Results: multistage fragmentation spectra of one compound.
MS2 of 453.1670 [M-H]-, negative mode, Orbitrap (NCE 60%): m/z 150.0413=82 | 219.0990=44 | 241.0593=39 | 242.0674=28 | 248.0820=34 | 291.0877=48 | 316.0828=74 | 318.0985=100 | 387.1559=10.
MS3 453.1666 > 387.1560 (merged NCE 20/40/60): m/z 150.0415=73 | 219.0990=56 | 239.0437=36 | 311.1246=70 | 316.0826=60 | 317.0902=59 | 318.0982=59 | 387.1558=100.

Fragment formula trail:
C25H21N6O3- -(C4H2O)-> C21H19N6O2-
Determine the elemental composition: C25H22N6O3
Candidate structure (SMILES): CC#CC(=O)N1CCC(n2c(=O)n(-c3ccc(Oc4ccccc4)cc3)c3c(N)ncnc32)C1
Identified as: Tirabrutinib
